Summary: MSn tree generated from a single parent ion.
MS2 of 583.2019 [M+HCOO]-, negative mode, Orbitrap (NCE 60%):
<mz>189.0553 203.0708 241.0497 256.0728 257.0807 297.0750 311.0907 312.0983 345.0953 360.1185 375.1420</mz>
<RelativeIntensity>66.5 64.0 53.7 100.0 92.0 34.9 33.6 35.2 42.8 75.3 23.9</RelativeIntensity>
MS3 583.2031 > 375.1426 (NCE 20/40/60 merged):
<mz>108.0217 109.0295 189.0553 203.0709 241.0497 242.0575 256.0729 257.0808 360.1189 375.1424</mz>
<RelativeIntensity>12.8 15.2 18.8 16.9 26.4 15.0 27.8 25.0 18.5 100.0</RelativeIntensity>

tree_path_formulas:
C27H35O14- -(C7H12O7)-> C20H23O7-
Q: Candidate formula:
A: C26H34O12
Q: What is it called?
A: (+)-Cycloolivil glucoside
Q: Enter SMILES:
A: COc1cc2c(cc1O)C(c1ccc(OC3OC(CO)C(O)C(O)C3O)c(OC)c1)C(CO)C(O)(CO)C2
Q: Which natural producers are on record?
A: Stereospermum cylindricum
